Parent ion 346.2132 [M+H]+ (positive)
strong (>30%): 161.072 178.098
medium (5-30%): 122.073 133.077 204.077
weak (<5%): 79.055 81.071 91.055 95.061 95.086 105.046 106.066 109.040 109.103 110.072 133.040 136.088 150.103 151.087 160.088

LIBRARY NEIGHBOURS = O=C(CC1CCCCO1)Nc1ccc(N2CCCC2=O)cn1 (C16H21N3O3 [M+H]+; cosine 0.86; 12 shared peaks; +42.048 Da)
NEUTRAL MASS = 345.2052
CANDIDATE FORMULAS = C12H27N9OS (0.0 ppm), C10H29FN7O3P (+1.7 ppm), C19H27N3O3 (+2.0 ppm), C9H28FN9O2S (-3.3 ppm), C12H24FN9O2 (+6.4 ppm); 27 CHNOPSFCl formulas within 10 ppm
FORMULA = C19H27N3O3
PRECURSOR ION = C19H28N3O3+
FRAGMENTS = 204.077 C10H10N3O2+; 178.098 C9H12N3O+; 161.072 C9H9N2O+; 133.077 C8H9N2+; 122.073 C6H8N3+
SMILES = CC(C)C1CC(CC(=O)Nc2ccc(N3CCCC3=O)cn2)CCO1
NAME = N-[5-(2-oxopyrrolidin-1-yl)pyridin-2-yl]-2-[2-(propan-2-yl)oxan-4-yl]acetamide
INSTRUMENT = Bruker timsTOF Pro 2
COLLISION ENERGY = 60 eV
CCS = 195.7
